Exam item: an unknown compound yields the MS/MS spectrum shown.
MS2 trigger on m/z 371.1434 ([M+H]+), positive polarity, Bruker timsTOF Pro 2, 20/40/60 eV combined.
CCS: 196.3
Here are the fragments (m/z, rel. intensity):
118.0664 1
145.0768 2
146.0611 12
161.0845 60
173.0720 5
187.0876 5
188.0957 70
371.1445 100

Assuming [M+H]+, what neutral mass results? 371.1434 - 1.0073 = 370.1361 Da.
Taking C20H22N2O3S from the 103 candidates at 10 ppm (+2.7 ppm error, RDBE 11).
Proposed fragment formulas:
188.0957 C11H12N2O+, loss of C9H11O2S
187.0876 C11H11N2O+, loss of C9H12O2S
173.0720 C10H9N2O+, loss of C10H14O2S
146.0611 C9H8NO+, loss of C11H15NO2S
Substructures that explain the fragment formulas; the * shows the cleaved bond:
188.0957 *Nc1ccc2[nH]c(CC)cc(=O)c2c1
187.0876 *Nc1ccc2[nH]c(CC)cc(=O)c2c1
173.0720 *Cc1cc(=O)c2cc(N*)ccc2[nH]1
146.0611 *c1ccc2[nH]c(*)cc(=O)c2c1
Best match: N-(2-ethyl-4-oxo-1,4-dihydroquinolin-6-yl)-3-(propan-2-yl)benzene-1-sulfonamide (C20H22N2O3S), SMILES CCc1cc(=O)c2cc(NS(=O)(=O)c3cccc(C(C)C)c3)ccc2[nH]1
